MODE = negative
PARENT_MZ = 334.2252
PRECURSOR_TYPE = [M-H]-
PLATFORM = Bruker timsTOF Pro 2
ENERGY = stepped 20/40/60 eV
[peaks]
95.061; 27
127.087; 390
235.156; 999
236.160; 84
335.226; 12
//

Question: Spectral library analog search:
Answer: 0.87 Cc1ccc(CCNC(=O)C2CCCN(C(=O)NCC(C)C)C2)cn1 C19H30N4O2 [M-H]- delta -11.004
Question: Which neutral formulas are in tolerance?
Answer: C17H29N5O2 (+1.0 ppm), C12H30ClN9 (+3.6 ppm), C15H34N3O3P (-3.9 ppm), C15H28F3N5 (+8.3 ppm), C17H34FNO2S (+9.1 ppm); 11 CHNOPSFCl formulas within 10 ppm
Question: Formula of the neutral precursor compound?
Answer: C17H29N5O2
Question: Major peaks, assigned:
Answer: 235.156 C12H19N4O-; 127.087 C6H11N2O-
Question: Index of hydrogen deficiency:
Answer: 6
Question: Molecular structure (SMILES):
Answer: CCc1cc(CNC(=O)C2CCCN(C(=O)NCC(C)C)C2)[nH]n1
